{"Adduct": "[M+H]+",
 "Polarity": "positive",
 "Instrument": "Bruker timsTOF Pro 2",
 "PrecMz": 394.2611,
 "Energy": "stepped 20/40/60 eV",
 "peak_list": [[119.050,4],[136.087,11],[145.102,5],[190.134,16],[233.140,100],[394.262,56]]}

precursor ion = C23H32N5O+
fragments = 233.140 C12H17N4O+; 190.134 C11H16N3+; 136.087 C7H10N3+
formula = C23H31N5O
rdbe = 11
smiles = Cc1cc(N2CCC(NC(=O)N3CCCC3c3ccccc3C)CC2)nc(C)n1
